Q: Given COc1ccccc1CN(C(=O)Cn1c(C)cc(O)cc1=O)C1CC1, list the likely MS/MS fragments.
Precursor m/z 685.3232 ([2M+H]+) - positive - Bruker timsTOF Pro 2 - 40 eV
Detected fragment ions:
121.0654, 0.37 (C8H9O+)
166.0505, 0.31 (C8H8NO3+)
178.1233, 1.00 (C11H16NO+)
Ion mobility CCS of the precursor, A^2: 256.8
